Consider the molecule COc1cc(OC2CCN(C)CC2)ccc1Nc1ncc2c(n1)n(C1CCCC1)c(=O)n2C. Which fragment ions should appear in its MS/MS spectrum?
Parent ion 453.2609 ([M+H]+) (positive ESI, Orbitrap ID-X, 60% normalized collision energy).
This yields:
[
44.049:4 C2H6N+
55.054:12 C4H7+
70.065:26 C4H8N+
96.081:3 C6H10N+
98.096:100 C6H12N+
99.104:2 C6H13N+
256.083:14 C12H10N5O2+
288.110:8 C13H14N5O3+
]
